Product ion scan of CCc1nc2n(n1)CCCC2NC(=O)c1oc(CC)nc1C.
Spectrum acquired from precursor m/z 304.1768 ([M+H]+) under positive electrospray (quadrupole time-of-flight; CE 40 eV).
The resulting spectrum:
below 5%: m/z 95.0609 / 112.0763 / 122.0968
5-30%: m/z 68.0502 / 82.0659 / 83.0610 / 110.0606 / 138.0553
above 30% of base peak: m/z 150.1031
CCS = 177.7
